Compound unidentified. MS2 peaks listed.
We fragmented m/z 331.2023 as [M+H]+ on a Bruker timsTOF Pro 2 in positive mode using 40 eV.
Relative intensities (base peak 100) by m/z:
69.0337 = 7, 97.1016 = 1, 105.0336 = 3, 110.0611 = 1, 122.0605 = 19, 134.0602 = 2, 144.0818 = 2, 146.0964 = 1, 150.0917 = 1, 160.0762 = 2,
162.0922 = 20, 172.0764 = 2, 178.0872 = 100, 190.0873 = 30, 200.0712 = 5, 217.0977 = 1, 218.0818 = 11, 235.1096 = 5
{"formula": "C19H26N2O3", "rdbe": "8", "smiles": "O=C(COc1cccc(N2CCCC2=O)c1)NC1CCCCCC1"}
